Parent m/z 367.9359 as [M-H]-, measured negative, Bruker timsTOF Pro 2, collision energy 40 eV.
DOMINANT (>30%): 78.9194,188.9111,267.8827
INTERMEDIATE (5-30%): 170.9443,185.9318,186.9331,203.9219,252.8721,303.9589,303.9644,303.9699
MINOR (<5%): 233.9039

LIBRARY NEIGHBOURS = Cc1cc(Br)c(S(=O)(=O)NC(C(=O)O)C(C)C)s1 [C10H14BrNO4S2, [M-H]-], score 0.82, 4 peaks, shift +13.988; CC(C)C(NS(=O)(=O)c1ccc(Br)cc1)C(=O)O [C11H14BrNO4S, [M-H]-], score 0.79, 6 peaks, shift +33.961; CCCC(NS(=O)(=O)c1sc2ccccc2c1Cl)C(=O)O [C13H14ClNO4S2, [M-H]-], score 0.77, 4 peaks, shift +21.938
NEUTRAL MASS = 368.9437
FORMULA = C11H13BrClNO4S
FRAGMENTS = 303.9644 C10H11BrNO3S-, 267.8827 C6H4BrClNO2S-, 252.8721 C6H3BrClO2S-, 188.9111 C6H3BrCl-, 78.9194 Br-
GROUPS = carboxylic acid; sulfonamide; benzene ring; aryl chloride; aryl bromide
SMILES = CC(C)C(NS(=O)(=O)c1cc(Br)ccc1Cl)C(=O)O
